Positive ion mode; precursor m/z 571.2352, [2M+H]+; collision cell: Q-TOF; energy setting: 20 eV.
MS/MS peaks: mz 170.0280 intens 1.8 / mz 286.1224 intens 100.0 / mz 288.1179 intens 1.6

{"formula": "C12H19N3O3S", "rdbe": "5", "groups": "amide; thiazole", "smiles": "Cc1sc(=O)n(CC(=O)NCCC(=O)N(C)C)c1C"}
